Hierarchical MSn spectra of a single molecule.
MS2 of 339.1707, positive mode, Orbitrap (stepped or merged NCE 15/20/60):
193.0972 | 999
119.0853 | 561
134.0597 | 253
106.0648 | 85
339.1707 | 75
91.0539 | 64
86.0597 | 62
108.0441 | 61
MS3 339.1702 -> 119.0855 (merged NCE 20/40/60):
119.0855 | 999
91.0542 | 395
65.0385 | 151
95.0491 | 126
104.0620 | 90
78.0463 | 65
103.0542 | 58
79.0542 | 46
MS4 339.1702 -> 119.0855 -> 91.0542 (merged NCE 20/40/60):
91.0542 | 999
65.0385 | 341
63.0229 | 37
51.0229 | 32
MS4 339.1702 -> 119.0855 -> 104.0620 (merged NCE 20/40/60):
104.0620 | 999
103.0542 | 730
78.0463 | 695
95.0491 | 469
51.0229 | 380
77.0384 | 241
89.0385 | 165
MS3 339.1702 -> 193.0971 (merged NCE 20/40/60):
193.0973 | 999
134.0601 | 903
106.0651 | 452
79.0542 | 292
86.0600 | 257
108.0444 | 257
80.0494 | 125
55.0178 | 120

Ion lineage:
C20H23N2O3+ -(C11H12N2O3)-> C9H11+ -(C2H4)-> C7H7+
C20H23N2O3+ -(C11H12N2O3)-> C9H11+ -(CH3)-> C8H8+
C20H23N2O3+ -(C10H10O)-> C10H13N2O2+
adduct	[M+H]+
formula	C20H22N2O3
smiles	CNC(=O)C1CN(C(=O)Cc2cc(C)ccc2C)c2ccccc2O1
